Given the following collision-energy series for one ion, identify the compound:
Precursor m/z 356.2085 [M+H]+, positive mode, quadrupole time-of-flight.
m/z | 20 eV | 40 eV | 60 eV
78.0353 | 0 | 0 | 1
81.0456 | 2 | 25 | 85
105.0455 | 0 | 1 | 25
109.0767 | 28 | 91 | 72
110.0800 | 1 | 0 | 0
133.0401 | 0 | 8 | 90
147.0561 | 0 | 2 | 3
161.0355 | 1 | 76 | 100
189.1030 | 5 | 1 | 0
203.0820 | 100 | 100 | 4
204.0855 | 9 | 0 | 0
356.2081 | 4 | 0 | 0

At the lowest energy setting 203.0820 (C11H11N2O2+) is the base peak; at the highest, 161.0355 (C8H5N2O2+) is.
1. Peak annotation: 203.0820 C11H11N2O2+, 161.0355 C8H5N2O2+, 133.0401 C7H5N2O+, 109.0767 C6H9N2+, 105.0455 C6H5N2+, 81.0456 C4H5N2+
2. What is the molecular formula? C19H25N5O2
3. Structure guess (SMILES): CCN(Cc1cnn(CC)c1)C(=O)c1ccc2[nH]c(=O)n(C(C)C)c2c1
